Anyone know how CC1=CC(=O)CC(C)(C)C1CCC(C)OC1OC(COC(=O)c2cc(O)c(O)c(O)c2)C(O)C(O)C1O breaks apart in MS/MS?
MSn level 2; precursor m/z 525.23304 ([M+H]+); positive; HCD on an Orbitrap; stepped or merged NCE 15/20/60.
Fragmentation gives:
above 30% of base peak: 211.16977 [C13H23O2+], 153.01841 [C7H5O4+]
5-30%: 315.07172 [C13H15O9+], 193.15914 [C13H21O+], 175.14866 [C13H19+], 171.02921 [C7H7O5+], 135.11701 [C10H15+], 109.10114 [C8H13+]
